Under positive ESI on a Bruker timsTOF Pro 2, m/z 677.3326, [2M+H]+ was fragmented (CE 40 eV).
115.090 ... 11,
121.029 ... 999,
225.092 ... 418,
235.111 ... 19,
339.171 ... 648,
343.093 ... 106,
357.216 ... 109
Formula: C20H22N2O3
Groups: amide, benzene ring, pyrrolidine
Smiles: CC(Oc1ccc(C(=O)N2CCC(C(N)=O)C2)cc1)c1ccccc1
